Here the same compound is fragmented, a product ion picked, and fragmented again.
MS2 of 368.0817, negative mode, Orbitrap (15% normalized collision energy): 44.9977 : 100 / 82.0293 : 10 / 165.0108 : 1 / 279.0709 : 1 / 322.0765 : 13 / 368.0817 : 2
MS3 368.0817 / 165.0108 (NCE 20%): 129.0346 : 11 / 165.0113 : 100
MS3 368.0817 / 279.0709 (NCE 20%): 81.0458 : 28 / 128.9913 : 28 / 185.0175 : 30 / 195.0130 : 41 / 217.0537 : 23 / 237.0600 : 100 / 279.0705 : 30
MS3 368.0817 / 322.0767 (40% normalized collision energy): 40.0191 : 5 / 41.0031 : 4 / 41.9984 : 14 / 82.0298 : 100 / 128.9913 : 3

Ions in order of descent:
C16H16ClFN3O4-, minus CH2O2 gives C15H14ClFN3O2-
Adduct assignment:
[M+HCOO]-
Top-ranked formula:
C15H15ClFN3O2
Elucidated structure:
Cc1cc(CNC(=O)NC2CC2c2ccc(Cl)c(F)c2)no1
